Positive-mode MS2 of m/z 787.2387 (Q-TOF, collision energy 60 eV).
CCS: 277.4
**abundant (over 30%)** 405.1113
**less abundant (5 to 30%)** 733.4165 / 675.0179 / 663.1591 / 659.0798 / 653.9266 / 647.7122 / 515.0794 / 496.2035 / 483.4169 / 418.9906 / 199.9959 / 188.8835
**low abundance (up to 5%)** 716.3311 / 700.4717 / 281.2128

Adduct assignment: [2M+Na]+. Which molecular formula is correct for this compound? C20H16F2N4O2.
